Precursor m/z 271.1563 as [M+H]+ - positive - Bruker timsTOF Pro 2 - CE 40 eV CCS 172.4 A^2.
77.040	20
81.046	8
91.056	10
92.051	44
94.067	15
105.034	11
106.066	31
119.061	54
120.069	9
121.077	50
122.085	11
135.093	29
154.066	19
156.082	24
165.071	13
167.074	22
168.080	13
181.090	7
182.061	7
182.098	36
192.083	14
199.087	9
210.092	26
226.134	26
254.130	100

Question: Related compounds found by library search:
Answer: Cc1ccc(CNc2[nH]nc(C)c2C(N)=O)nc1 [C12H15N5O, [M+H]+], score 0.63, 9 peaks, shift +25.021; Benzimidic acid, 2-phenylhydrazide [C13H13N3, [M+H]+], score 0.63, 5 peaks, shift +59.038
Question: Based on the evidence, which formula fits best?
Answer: C15H18N4O
Question: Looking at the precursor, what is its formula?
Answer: C15H19N4O+
Question: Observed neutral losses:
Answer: H3N (ammonia) to 254.130
Question: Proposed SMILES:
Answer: NCc1cccc(NC(=O)C2CCc3cncn3C2)c1
